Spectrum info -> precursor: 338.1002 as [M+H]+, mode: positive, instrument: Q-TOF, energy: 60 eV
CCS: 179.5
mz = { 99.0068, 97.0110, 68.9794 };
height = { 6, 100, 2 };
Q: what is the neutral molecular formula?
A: C15H19N3O2S2
Q: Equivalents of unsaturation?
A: 8
Q: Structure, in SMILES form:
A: c1(COC)nc(C(=O)N2CCN(Cc3cccs3)CC2)cs1
